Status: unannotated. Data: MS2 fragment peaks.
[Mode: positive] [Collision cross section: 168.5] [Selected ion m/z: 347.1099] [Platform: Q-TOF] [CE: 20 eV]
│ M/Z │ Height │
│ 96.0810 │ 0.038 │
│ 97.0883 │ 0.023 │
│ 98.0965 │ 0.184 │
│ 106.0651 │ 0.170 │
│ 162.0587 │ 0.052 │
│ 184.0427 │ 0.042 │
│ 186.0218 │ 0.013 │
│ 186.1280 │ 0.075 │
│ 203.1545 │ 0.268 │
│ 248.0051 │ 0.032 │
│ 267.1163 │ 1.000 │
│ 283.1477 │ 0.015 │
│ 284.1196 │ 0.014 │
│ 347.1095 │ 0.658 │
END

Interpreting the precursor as [M+H]+ gives M = 347.1099 - 1.0073, i.e. 346.1026 Da.
Candidate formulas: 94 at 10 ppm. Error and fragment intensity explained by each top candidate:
C13H20FN4O2PS -0.7 ppm, 99%
C14H22N2O4S2 +1.5 ppm, 100%
C9H17F3N6O3S -2.5 ppm, 98%
Tied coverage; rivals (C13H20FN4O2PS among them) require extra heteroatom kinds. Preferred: C14H22N2O4S2, +1.5 ppm, RDBE 5.
Product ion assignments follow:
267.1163 C13H19N2O2S+, loss of CH4O2S
248.0051 C8H10NO4S2+, loss of C6H13N
184.0427 C8H10NO2S+, loss of C6H13NO2S
162.0587 C6H12NO2S+, loss of C8H11NO2S
106.0651 C7H8N+, loss of C7H15NO4S2
98.0965 C6H12N+, loss of C8H11NO4S2
96.0810 C6H10N+, loss of C8H13NO4S2
Hence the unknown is CS(=O)(=O)Cc1cccc(NS(=O)(=O)N2CCCCCC2)c1, corresponding to C14H22N2O4S2.
